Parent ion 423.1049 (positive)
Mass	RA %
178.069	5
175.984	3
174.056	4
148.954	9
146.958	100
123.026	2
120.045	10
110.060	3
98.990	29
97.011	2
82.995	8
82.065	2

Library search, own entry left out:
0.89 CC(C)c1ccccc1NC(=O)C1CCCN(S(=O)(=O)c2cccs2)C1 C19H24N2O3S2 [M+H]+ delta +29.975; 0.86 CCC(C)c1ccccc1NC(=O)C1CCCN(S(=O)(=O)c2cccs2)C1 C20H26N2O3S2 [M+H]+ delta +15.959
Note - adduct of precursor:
[M+H]+
Calculate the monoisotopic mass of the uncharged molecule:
422.0970
Assigned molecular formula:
C19H22N2O5S2
Peak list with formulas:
146.958 C4H3O2S2+, 120.045 C7H6NO+, 82.995 C4H3S+
Which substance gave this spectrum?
ethyl 2-[1-(thiophene-2-sulfonyl)piperidine-3-amido]benzoate
Deduced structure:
CCOC(=O)c1ccccc1NC(=O)C1CCCN(S(=O)(=O)c2cccs2)C1
MS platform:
Bruker timsTOF Pro 2
Which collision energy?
60 eV
Collision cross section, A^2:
198.2
